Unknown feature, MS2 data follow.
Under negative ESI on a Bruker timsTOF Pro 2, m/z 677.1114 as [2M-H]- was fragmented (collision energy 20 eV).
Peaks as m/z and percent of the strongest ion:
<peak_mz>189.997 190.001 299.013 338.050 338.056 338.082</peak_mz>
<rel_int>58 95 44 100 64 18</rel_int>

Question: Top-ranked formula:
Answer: C15H17NO4S2
Question: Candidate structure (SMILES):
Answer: Cc1cc(C)c(S(=O)(=O)NCC(C(=O)O)c2ccccc2)s1
